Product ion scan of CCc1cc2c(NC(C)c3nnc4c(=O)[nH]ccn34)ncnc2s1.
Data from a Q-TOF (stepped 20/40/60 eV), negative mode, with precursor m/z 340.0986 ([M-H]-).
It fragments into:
108.0208 / 21
135.0313 / 25 "C5H3N4O-"
161.0471 / 51 "C7H5N4O-"
162.0130 / 8 "C7H4N3S-"
163.0210 / 17
178.0446 / 30 "C8H8N3S-"
340.0997 / 100 "C15H14N7OS-"
Ion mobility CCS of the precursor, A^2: 191.0
